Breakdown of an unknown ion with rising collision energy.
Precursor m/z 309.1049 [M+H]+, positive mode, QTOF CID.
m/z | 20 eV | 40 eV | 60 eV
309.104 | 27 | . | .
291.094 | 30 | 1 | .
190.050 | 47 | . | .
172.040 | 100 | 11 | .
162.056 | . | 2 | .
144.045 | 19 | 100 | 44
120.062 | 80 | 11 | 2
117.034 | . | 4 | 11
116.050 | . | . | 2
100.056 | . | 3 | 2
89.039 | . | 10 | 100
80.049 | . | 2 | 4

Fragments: 291.094 C15H13F2N2O2+; 172.040 C10H6NO2+; 144.045 C9H6NO+; 120.062 C5H8F2N+
Formula: C15H14F2N2O3
Smiles: O=C(c1cc2ccccc2c(=O)[nH]1)N1CC(F)(F)CC1CO
